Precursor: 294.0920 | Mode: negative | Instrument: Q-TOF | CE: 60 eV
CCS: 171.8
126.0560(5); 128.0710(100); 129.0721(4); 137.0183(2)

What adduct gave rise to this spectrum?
[M-H]-
Composition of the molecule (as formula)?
C15H18ClNO3
Total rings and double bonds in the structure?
7
SMILES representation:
O=C(O)C1CCCCN1C(=O)CCc1ccc(Cl)cc1
